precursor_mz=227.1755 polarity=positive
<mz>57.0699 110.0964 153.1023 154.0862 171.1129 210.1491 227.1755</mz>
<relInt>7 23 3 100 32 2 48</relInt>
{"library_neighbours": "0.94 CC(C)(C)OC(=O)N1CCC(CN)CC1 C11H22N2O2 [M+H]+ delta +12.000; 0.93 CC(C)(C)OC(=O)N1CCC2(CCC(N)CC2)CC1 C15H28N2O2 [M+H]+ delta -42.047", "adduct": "[M+H]+", "formula": "C12H22N2O2", "precursor_ion": "C12H23N2O2+", "diagnostic_ions": "57.0699 = butyl cation", "smiles": "NC1CC2CN(C(=O)OC(C)(C)C)CC2C1", "instrument": "Orbitrap ID-X", "collision_energy": "NCE 15%"}
